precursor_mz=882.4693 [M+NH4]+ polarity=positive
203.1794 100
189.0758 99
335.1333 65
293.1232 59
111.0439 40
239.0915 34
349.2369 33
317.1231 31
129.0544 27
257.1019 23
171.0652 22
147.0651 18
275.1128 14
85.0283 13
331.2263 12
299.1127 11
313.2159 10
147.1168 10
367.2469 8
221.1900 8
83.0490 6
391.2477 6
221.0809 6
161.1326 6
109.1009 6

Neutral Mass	864.4355
Formula	C41H68O19
Class	Prenol lipids / Terpene glycosides
Smiles	C=CC(C)(O)CCC=C(C)CCC=C(C)COC1OC(C)C(OC2OC(C)C(OC3OC(C)C(OC4OC(C)C(OC(C)=O)C(O)C4O)C(O)C3O)C(O)C2O)C(O)C1O
Instrument	Orbitrap ID-X
Collision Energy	15% (normalized)
